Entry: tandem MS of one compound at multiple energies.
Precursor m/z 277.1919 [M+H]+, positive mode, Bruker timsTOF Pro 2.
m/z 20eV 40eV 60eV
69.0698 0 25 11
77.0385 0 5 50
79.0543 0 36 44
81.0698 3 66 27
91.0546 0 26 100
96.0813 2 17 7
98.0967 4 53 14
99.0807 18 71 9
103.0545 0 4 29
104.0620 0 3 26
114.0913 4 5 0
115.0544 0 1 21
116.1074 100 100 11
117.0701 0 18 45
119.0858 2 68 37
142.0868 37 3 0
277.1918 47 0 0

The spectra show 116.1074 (C6H14NO+) as the strongest signal at low energy, with 91.0546 (C7H7+) taking its place at high energy.
Q: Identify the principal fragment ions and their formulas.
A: 142.0868 C7H12NO2+; 119.0858 C9H11+; 117.0701 C9H9+; 116.1074 C6H14NO+; 115.0544 C9H7+; 104.0620 C8H8+; 103.0545 C8H7+; 99.0807 C6H11O+
Q: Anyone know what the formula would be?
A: C16H24N2O2
Q: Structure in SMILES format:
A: Cc1cccc(CCNC(=O)N2CCC(CCO)C2)c1
